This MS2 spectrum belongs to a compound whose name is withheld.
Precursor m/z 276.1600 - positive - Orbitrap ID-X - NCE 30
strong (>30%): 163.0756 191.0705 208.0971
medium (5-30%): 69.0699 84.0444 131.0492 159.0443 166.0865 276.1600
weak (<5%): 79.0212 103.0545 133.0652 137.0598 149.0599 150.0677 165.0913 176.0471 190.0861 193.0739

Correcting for [M+H]+, the parent compound comes out at 276.1600 - 1.0073 = 275.1527 Da.
Within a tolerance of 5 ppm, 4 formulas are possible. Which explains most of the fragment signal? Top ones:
C9H21N7OS -0.4 ppm, 6%
C16H21NO3 +2.1 ppm, 99%
C14H23F2NS +2.9 ppm, 64%
m/z 163.0756 cannot arise from C14H23F2NS, but from C16H21NO3 it is readily C10H11O2+.
C16H21NO3 explains the most fragment signal, so it is taken as the formula (+2.1 ppm, 7 rings plus double bonds).
Annotated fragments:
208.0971 C11H14NO3+, loss of C5H8
191.0705 C11H11O3+, loss of C5H11N
166.0865 C9H12NO2+, loss of C7H10O
163.0756 C10H11O2+, loss of C6H11NO
159.0443 C10H7O2+, loss of C6H15NO
131.0492 C9H7O+, loss of C7H15NO2
69.0699 C5H9+, loss of C11H13NO3
Hit: Rolipram, C16H21NO3, COc1ccc(C2CNC(=O)C2)cc1OC1CCCC1
